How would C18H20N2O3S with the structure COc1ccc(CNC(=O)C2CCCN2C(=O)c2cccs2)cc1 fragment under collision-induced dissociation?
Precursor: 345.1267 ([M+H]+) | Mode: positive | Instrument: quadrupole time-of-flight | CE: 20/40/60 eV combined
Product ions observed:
mz = { 77.038, 78.046, 91.054, 110.990, 121.065, 157.076, 180.049, 208.043 };
y = { 6, 5, 6, 43, 100, 3, 19, 10 };
annotation = ["C6H5+", "C6H6+", "C7H7+", "C5H3OS+", "C8H9O+", "C10H9N2+", "C9H10NOS+", "C10H10NO2S+"]
